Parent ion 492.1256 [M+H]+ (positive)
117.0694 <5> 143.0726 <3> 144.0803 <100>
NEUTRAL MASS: 491.1185
FORMULA: C22H25N3O6S2
RDBE: 12
GROUPS: lactam; methoxy; sulfonamide; benzene ring; indole
SMILES: CC1(C)CS(=O)(=O)N(c2ccc(OC)c(S(=O)(=O)NCCc3c[nH]c4ccccc34)c2)C1=O
INSTRUMENT: Orbitrap ID-X
COLLISION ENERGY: merged NCE 20/30/60
